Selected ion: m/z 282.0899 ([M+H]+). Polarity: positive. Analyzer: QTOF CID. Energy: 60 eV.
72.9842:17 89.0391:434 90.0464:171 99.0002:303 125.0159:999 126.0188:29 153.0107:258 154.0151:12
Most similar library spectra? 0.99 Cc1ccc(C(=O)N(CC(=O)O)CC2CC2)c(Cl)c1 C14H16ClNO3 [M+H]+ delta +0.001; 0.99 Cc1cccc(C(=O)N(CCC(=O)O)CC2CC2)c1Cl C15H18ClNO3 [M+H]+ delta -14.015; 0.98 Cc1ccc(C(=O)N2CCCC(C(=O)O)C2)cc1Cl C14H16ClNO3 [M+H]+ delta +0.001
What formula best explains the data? C14H16ClNO3
Top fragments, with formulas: 153.0107 C8H6ClO+, 125.0159 C7H6Cl+, 89.0391 C7H5+
Enter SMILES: Cc1ccc(C(=O)N(CCC(=O)O)C2CC2)c(Cl)c1
Name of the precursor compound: 3-[1-(2-chloro-4-methylphenyl)-N-cyclopropylformamido]propanoic acid
